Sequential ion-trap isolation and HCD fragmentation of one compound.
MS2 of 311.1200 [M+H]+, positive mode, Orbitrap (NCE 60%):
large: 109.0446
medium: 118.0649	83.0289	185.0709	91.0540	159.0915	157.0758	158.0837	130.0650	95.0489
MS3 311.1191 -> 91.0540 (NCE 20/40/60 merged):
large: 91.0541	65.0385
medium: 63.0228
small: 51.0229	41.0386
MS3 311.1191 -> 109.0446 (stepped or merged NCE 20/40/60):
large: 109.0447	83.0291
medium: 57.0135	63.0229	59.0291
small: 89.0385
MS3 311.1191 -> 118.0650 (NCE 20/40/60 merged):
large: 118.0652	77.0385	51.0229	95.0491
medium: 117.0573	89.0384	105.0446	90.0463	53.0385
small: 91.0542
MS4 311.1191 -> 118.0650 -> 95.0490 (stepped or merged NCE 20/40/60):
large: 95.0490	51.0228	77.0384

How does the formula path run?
C18H16FN2O2+ -(C11H9FN2O2)-> C7H7+
C18H16FN2O2+ -(C11H10N2O2)-> C7H6F+
Formula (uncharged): C18H15FN2O2
Please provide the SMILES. Cc1c(F)cccc1OC(=O)c1cnn(-c2ccccc2)c1C
